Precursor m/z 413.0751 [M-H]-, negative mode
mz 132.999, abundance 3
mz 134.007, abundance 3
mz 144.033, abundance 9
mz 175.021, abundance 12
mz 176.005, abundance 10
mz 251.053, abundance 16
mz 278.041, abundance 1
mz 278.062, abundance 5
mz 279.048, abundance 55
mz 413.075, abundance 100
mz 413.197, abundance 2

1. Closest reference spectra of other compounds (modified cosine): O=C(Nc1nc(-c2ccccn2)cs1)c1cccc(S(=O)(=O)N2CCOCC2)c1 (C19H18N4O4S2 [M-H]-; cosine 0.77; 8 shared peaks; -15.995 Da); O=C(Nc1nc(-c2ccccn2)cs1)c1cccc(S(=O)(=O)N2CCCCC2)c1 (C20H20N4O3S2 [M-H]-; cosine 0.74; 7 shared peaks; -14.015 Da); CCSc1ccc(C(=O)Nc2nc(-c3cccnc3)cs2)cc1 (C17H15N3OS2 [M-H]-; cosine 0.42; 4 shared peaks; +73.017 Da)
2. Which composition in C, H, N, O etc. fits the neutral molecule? C19H18N4O3S2
3. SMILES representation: O=C(Nc1nc(-c2ccccn2)cs1)c1ccc(S(=O)(=O)N2CCCC2)cc1
4. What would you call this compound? N-[4-(pyridin-2-yl)-1,3-thiazol-2-yl]-4-(pyrrolidine-1-sulfonyl)benzamide
5. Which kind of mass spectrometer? Bruker timsTOF Pro 2
6. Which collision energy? stepped 20/40/60 eV
7. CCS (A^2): 205.8
